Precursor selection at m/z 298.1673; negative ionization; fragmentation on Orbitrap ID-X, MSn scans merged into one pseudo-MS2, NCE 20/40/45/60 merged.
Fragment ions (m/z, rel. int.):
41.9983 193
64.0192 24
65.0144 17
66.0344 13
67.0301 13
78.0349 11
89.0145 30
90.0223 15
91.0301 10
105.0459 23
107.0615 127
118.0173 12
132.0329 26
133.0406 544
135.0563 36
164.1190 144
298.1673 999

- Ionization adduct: [M-H]-
- Elemental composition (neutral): C16H21N5O
- What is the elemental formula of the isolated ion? C16H20N5O-
- Can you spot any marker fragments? 41.9983 = cyanate
- SMILES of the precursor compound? Cc1cc(NC(=O)N2CCC(Cc3cnn(C)c3)C2)ccn1
